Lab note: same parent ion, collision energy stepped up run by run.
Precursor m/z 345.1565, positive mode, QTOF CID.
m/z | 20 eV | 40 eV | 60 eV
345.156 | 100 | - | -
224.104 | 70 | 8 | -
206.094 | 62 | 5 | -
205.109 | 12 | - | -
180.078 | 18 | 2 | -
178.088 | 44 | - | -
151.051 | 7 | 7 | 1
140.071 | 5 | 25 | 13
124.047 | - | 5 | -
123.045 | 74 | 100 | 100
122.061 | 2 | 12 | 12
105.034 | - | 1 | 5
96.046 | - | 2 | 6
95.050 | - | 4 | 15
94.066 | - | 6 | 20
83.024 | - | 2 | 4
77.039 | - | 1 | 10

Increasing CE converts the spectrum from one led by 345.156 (C17H21N4O4+) to one led by 123.045 (C7H7O2+).
Q: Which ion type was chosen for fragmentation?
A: [M+H]+
Q: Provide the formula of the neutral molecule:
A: C17H20N4O4
Q: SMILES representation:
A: C1C(=O)N(C2CN(C(=O)c3occc3CC)C2)CC1c1nc(C)no1
